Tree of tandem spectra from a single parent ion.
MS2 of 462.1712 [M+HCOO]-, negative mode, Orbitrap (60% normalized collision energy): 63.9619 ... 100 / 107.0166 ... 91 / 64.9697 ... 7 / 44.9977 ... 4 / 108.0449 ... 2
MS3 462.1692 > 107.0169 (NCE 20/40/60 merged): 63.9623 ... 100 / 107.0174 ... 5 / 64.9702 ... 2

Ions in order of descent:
C22H28N3O6S- -(C19H21N3O4)-> C3H7O2S-
Q: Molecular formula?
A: C21H27N3O4S
Q: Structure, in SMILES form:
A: CCCS(=O)(=O)N1CCCc2cc(NC(=O)Nc3ccccc3OCC)ccc21
